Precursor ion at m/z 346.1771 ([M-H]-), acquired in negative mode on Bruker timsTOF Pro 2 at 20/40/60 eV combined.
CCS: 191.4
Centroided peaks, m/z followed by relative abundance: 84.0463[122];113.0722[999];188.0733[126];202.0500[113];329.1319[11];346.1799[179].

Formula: C18H25N3O4
Substructure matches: lactam; methoxy; urea; benzene ring; piperazine
Resolved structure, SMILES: C=CCc1cc(CNC(=O)N2CCNC(=O)C2C)cc(OC)c1OC
Q: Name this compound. N-{[3,4-dimethoxy-5-(prop-2-en-1-yl)phenyl]methyl}-2-methyl-3-oxopiperazine-1-carboxamide
